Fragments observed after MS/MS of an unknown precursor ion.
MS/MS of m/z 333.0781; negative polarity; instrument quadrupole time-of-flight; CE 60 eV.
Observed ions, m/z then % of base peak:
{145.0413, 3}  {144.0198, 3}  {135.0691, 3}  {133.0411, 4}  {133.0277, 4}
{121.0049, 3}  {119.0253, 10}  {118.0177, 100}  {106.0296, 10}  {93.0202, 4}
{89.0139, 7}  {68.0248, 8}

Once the [M-H]- adduct is accounted for, M = 333.0781 + 1.0073 = 334.0854 Da.
Formula: C13H14N6O3S, +1.7 ppm, RDBE 10 (one of 96 candidates at 10 ppm).
Which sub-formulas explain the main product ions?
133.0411 C7H5N2O-, loss of C6H8N4O2S
119.0253 C6H3N2O-, loss of C7H10N4O2S
93.0202 C3HN4-, loss of C10H12N2O3S
89.0139 C5HN2-, loss of C8H12N4O3S
68.0248 C2H2N3-, loss of C11H11N3O3S
Substructures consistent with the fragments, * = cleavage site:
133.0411 *c1cnc2onc(C)c2c1
119.0253 *c1cnc2onc(*)c2c1
68.0248 *c1ncnn1*
The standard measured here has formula C13H14N6O3S and structure Cc1noc2ncc(S(=O)(=O)NC3CCCn4ncnc43)cc12.
